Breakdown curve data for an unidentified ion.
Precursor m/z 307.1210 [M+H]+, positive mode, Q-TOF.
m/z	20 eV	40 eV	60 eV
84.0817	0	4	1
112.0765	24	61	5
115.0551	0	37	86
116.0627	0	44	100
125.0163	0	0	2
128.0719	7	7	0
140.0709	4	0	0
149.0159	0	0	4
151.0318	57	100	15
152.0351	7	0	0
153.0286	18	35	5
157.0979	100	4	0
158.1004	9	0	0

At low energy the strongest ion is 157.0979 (C7H13N2O2+), but at high energy 116.0627 (C9H8+) outgrows it.
fragments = 157.0979 C7H13N2O2+, 151.0318 C9H8Cl+, 116.0627 C9H8+, 115.0551 C9H7+, 112.0765 C6H10NO+
formula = C16H19ClN2O2
smiles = CC1(C(=O)NC2CCc3c(Cl)cccc32)CCC(=O)NC1
